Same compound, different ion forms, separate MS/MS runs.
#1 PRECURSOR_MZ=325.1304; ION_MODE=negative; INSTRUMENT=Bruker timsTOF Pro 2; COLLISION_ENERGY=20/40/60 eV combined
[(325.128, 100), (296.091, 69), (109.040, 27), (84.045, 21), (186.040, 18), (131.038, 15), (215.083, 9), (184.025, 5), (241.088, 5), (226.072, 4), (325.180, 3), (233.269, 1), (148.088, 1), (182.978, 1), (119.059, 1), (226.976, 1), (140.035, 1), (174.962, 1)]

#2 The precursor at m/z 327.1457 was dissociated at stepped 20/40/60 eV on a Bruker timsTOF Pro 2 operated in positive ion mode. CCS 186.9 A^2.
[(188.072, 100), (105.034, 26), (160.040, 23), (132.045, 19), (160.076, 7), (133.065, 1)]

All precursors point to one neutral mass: 326.1377 from 325.1304 as [M-H]-; 326.1384 from 327.1457 as [M+H]+.
- Empirical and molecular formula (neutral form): C17H18N4O3
- Major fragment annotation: from the [M-H]- precursor, 296.091 C15H12N4O3-, 215.083 C12H11N2O2-, 109.040 C5H5N2O-
- Annotated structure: CCOc1ccc2cc(C(=O)NCc3nnc(C4CC4)o3)[nH]c2c1
